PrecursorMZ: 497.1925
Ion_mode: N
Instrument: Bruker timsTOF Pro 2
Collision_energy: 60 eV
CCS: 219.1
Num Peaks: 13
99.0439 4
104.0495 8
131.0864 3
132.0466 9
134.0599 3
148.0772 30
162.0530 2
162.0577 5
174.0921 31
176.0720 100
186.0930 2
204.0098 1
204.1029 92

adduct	[2M-H]-
formula	C13H15NO4
smiles	O=C(NC(C(=O)O)c1ccccc1)C1CCCO1
